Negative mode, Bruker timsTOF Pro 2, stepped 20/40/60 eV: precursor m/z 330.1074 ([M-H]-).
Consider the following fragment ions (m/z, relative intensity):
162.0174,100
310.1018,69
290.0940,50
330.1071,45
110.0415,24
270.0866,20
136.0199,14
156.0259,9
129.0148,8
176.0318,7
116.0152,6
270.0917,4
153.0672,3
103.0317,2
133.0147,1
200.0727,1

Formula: C14H16F3N3O3
Smiles: NC(=O)C1CCCN(C(=O)Cn2cc(C(F)(F)F)ccc2=O)C1
